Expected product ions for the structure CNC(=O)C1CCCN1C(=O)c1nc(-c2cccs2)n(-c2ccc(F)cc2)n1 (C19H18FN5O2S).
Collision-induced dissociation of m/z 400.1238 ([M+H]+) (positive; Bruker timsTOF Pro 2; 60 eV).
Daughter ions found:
75.0230: 2.0 | 83.0294: 19.2 | 95.0294: 34.7 | 107.0299: 2.5 | 111.0238: 2.5
123.0362: 13.6 | 135.0019: 12.4 | 135.0357: 100.0 | 163.0304: 7.4 | 244.0339: 3.4
272.0296: 55.1 | 290.0407: 5.5
Ion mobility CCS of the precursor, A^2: 193.4
